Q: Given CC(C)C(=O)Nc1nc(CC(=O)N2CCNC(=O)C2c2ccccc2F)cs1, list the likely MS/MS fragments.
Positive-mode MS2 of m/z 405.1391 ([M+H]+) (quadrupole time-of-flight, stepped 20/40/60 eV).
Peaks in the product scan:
113.0173 0.42
124.0561 0.28
141.0123 0.40
167.0985 0.28
183.0610 0.21
184.0565 0.11
195.0937 0.22
211.0544 0.20
253.1122 0.07
254.1007 0.04
335.0976 0.36
405.1396 1.00
